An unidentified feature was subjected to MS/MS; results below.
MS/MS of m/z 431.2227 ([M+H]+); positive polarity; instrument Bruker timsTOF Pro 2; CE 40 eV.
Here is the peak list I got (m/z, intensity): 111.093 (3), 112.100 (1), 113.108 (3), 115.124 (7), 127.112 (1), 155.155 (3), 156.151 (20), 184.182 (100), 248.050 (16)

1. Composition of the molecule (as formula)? C21H30N6O2S
2. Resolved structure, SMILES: CCN1CCN(C2CCN(C(=O)Nc3nnc(Cc4cccc(OC)c4)s3)C2)CC1
3. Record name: 3-(4-ethylpiperazin-1-yl)-N-{5-[(3-methoxyphenyl)methyl]-1,3,4-thiadiazol-2-yl}pyrrolidine-1-carboxamide
